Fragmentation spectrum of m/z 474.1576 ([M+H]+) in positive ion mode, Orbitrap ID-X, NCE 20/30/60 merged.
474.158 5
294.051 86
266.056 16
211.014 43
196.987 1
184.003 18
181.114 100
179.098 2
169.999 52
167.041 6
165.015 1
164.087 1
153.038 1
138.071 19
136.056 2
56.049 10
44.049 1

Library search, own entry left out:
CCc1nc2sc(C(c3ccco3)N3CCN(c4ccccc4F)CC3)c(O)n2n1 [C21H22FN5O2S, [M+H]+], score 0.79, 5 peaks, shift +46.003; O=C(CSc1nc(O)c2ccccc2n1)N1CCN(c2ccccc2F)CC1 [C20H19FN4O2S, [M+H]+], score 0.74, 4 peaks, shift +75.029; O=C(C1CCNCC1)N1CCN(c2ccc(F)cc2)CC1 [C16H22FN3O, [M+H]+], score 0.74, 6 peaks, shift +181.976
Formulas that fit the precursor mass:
C23H22F3N5OS (+1.3 ppm), C14H28ClF4N5O4S (+3.5 ppm), C25H23ClF3N3O (+4.5 ppm); 146 CHNOPSFCl formulas within 5 ppm
Which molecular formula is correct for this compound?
C23H22F3N5OS
Compound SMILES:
CCc1nc2sc(C(c3ccc(F)c(F)c3)N3CCN(c4ccc(F)cc4)CC3)c(O)n2n1
